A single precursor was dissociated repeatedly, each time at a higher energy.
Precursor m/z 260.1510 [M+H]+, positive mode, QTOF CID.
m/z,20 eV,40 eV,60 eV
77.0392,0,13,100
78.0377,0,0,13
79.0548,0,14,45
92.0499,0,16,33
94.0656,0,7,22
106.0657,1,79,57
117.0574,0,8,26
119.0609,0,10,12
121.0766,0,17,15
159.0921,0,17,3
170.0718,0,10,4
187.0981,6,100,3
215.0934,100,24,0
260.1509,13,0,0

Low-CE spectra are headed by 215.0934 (C11H11N4O+); high-CE spectra are headed by 77.0392 (C6H5+).
1. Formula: C13H17N5O
2. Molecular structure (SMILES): Cc1ccc(CNc2[nH]ncc2C(=O)N(C)C)nc1
